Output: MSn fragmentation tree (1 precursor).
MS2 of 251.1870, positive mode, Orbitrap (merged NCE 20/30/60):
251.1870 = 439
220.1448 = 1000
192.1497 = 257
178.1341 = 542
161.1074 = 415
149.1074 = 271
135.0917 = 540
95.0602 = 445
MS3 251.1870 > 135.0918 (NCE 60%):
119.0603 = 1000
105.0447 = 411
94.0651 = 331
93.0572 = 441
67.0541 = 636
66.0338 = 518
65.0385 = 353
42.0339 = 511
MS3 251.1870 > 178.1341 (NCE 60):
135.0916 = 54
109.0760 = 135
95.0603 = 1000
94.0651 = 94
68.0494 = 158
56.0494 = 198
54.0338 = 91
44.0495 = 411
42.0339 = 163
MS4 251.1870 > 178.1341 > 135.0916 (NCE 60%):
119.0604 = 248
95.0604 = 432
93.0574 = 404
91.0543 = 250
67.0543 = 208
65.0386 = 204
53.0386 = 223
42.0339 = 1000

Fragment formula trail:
C13H23N4O+ -(C5H12N2O)-> C8H11N2+
C13H23N4O+ -(C3H7NO)-> C10H16N3+ -(C2H5N)-> C8H11N2+
Q: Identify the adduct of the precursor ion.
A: [M+H]+
Q: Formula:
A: C13H22N4O
Q: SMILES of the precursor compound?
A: C1CCN(C)C(c2cnn(C)c2)C1CNC(C)=O
